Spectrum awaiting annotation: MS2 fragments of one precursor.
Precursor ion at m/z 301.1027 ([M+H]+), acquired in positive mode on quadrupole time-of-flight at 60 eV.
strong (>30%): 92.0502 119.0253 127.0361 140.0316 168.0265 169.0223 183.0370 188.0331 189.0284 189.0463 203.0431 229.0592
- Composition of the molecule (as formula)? C11H11F3N6O
- Structure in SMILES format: Cn1nnc(Cn2nc(C3CC3)cc(C(F)(F)F)c2=O)n1
